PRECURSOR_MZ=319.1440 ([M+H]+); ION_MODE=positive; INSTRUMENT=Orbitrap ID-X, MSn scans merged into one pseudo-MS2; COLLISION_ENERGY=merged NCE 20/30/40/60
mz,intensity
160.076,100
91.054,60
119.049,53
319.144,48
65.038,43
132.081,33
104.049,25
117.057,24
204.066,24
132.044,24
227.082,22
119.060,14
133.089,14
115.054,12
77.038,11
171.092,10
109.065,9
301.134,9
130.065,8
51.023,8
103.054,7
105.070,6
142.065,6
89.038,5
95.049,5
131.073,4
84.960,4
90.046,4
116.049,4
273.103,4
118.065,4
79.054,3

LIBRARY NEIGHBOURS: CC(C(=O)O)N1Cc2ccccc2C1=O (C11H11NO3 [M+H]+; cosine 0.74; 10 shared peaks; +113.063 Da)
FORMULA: C20H18N2O2
FRAGMENTS: 160.076 C10H10NO+; 132.081 C9H10N+; 91.054 C7H7+
DIAGNOSTIC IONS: 91.054 = benzyl/tropylium; 77.038 = phenyl
SMILES: Cc1ccc(-c2cc(C(=O)N3CCCc4ccccc43)no2)cc1
NAME: 1-{[5-(4-methylphenyl)-3-isoxazolyl]carbonyl}-1,2,3,4-tetrahydroquinoline
